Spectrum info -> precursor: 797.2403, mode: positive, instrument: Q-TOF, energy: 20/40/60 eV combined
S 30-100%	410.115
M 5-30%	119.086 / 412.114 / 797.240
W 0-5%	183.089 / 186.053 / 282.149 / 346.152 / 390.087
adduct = [2M+Na]+
formula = C19H21N3O4S
smiles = COc1ccc(-c2nnc(S(=O)(=O)Cc3cc(C)cc(C)c3)[nH]2)c(OC)c1
